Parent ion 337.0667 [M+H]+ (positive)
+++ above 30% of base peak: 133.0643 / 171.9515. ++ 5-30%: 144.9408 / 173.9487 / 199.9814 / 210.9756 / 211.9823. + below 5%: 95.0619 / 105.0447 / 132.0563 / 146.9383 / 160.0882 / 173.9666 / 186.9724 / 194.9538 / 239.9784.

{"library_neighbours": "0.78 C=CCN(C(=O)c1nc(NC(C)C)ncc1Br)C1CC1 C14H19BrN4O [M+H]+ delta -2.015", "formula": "C14H17BrN4O", "fragments": "211.9823 C7H7BrN3+; 199.9814 C6H7BrN3+; 171.9515 C4H3BrN3+", "smiles": "C#CCN(C(=O)c1nc(NC(C)C)ncc1Br)C1CC1", "instrument": "Bruker timsTOF Pro 2", "collision_energy": "40 eV", "ccs": "172.2"}
